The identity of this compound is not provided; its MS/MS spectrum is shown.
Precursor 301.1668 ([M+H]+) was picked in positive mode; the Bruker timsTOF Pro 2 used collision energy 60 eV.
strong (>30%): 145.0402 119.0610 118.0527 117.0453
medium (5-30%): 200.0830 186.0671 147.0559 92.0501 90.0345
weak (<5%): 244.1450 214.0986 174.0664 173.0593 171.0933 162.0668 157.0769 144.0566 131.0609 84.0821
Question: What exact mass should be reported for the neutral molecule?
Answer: 300.1586
Question: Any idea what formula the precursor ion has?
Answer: C16H21N4O2+
Question: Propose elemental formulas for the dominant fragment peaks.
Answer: 186.0671 C10H8N3O+; 147.0559 C8H7N2O+; 145.0402 C8H5N2O+; 119.0610 C7H7N2+; 118.0527 C7H6N2+; 117.0453 C7H5N2+; 92.0501 C6H6N+; 90.0345 C6H4N+
Question: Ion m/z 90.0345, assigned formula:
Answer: C6H4N+
Question: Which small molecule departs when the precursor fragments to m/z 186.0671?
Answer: C6H13NO
Question: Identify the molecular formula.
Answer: C16H20N4O2
Question: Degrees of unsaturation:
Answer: 9
Question: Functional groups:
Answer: amide; lactam; pyridine
Question: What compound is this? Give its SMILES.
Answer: CCC1(CC)CNC(=O)C1NC(=O)c1c[nH]c2ncccc12
